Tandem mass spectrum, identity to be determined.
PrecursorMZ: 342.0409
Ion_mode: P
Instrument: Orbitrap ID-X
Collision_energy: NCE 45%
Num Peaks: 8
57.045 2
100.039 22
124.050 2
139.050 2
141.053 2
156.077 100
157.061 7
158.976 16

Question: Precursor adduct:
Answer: [M+H]+
Question: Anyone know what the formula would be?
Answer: C14H13Cl2N3O3
Question: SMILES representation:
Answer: COc1cc(OC)nc(NC(=O)Cc2c(Cl)cccc2Cl)n1
